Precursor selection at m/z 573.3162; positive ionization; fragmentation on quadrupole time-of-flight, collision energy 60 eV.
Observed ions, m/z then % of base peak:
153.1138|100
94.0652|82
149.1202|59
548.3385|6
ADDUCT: [2M+H]+
NEUTRAL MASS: 286.1542
FORMULA: C14H18N6O
RDBE: 9
SMILES: CCc1nnc2n1CCN(C(=O)c1n[nH]c3c1CCC3)C2
